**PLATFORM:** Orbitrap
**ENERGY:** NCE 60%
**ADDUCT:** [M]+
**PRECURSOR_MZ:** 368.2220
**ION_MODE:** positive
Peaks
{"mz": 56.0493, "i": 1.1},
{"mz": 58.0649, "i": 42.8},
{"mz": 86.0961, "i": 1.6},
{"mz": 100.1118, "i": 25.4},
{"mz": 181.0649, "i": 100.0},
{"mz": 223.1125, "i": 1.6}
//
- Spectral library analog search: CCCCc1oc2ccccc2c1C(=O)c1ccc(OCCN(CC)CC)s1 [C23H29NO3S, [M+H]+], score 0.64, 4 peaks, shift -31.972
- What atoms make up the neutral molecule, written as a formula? C23H30NO3+
- What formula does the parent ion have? C23H30NO3+
- Which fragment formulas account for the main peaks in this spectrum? 181.0649 C13H9O+, 100.1118 C6H14N+
- Likely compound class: Organoheterocyclic compounds > Benzopyrans > 1-benzopyrans
- Assigned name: propantheline
- Translate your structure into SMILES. CC(C)[N+](C)(CCOC(=O)C1c2ccccc2Oc2ccccc21)C(C)C
